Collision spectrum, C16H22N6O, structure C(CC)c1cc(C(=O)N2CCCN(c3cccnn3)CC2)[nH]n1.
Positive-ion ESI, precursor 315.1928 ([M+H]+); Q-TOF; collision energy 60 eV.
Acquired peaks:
strong (>30%): 137.0718
medium (5-30%): 80.0370 81.0449 108.0323 108.0564 122.0724 136.0876
weak (<5%): 67.0298 96.0563 134.0724
